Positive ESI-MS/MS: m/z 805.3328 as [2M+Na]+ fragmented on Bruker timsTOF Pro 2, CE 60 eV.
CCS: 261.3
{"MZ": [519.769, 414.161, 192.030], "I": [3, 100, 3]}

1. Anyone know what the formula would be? C20H23F2N3O3
